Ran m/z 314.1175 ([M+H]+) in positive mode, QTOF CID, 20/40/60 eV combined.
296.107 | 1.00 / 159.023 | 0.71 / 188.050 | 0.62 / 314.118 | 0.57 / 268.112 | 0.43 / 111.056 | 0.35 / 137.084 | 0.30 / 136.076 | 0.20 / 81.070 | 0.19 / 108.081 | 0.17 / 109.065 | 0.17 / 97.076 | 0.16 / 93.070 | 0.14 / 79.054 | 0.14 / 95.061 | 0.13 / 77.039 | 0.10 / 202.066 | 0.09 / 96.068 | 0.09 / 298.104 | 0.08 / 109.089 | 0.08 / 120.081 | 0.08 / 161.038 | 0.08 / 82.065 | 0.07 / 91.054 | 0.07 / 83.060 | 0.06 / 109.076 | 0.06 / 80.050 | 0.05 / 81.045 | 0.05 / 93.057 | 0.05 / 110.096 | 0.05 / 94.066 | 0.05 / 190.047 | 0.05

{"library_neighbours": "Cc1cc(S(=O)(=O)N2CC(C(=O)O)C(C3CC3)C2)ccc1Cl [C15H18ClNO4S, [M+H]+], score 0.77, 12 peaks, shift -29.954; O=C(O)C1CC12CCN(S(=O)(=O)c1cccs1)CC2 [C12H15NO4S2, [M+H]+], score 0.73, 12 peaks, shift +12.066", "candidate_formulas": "C13H19N3O4S (+1.9 ppm), C11H24NO5PS (-3.4 ppm), C11H21FNO6P (+3.7 ppm), C14H20FN3S2 (+6.2 ppm), C12H22F2NO2PS (+8.1 ppm); 46 CHNOPSFCl formulas within 10 ppm", "formula": "C13H19N3O4S", "smiles": "Cc1cnn(C)c1S(=O)(=O)N1CCC2(CC1)CC2C(=O)O"}
